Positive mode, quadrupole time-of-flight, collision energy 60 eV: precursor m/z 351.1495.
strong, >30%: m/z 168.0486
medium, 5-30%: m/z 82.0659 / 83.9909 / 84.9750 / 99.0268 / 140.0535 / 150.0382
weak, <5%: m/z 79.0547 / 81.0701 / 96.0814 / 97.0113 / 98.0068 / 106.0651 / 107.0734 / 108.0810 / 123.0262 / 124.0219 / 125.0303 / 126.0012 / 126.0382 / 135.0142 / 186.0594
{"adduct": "[M+H]+", "neutral_mass": "350.1413", "formula": "C16H22N4O3S", "groups": "amide, methoxy, pyrrolidine, thiazole", "smiles": "C(=O)(c1csc(CC(C)C)n1)N1CC(OC)CC1c1nc(C)no1"}
